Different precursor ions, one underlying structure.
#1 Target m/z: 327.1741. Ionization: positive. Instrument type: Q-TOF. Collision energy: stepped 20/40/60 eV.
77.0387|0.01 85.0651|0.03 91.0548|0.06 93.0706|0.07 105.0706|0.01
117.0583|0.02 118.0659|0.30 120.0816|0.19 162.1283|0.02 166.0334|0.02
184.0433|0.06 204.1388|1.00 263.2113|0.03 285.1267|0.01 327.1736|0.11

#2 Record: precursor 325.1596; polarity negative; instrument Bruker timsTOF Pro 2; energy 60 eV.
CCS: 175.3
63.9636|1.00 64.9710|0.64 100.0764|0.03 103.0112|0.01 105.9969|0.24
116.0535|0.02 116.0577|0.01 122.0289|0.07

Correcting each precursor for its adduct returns 326.1668 from 327.1741 as [M+H]+; 326.1669 from 325.1596 as [M-H]-.
{"formula": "C16H26N2O3S", "fragments": "from the [M-H]- precursor, 122.0289 C3H8NO2S-, 105.9969 C2H4NO2S-, 64.9710 HO2S-, 63.9636 O2S-", "smiles": "CC(C)NS(=O)(=O)Cc1ccccc1CNC(=O)C(C)(C)C"}
